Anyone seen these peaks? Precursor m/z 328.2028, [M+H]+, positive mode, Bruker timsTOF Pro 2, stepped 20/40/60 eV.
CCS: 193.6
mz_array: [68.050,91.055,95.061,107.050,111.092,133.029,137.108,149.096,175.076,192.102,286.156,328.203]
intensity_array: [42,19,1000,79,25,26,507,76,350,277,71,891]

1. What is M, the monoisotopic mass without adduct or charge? 327.1947
2. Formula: C19H25N3O2
3. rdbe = 9
4. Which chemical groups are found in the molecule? amide; benzene ring; pyrazole
5. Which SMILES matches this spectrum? CC(NC(=O)c1ccc2c(c1)C(C)(C)CO2)c1cnn(C(C)C)c1
